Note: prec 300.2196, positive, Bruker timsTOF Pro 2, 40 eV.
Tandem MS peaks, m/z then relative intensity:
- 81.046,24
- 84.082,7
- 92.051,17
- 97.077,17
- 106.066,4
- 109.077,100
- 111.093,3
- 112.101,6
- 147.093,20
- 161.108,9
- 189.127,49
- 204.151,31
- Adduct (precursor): [M+H]+
- Formula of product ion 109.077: C6H9N2+
- Deduce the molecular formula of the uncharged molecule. C17H25N5
- Double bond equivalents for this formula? 8
- Which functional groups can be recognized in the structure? tertiary amine, pyridine, piperazine, imidazole
- Output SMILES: c1(CN2CCN(Cc3cccnc3)CC2C)nccn1CC
- What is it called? 1-[(1-ethyl-1H-imidazol-2-yl)methyl]-2-methyl-4-[(pyridin-3-yl)methyl]piperazine
